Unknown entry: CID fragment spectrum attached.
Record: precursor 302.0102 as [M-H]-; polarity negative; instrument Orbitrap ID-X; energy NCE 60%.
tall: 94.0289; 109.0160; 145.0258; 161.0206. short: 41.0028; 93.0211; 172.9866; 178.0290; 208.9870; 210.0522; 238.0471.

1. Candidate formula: C12H8F3NO3S
2. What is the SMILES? O=S(=O)(c1cccc(C(F)(F)F)c1)c1ccc(O)cn1
